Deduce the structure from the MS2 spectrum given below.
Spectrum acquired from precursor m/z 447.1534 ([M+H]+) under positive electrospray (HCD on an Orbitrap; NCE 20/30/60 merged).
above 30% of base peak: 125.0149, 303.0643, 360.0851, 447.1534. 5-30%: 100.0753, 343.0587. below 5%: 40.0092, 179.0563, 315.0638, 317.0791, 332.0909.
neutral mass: 446.1469
precursor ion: C20H24ClN6O4+
fragments: 360.0851 C16H15ClN5O3+, 343.0587 C16H12ClN4O3+, 303.0643 C14H12ClN4O2+, 125.0149 C7H6Cl+, 100.0753 C5H10NO+
neutral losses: C4H9NO (morpholine) to 360.0851
diagnostic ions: 125.0149 = chlorobenzyl, 100.0753 = methylene-morpholinium
formula: C20H23ClN6O4
rdbe: 12
groups: amide; tertiary amine; benzene ring; morpholine; imidazole; pyrimidine; aryl chloride
smiles: Cn1c(=O)n(Cc2ccc(Cl)cc2)c(=O)c2c1nc(CN1CCOCC1)n2CC(N)=O
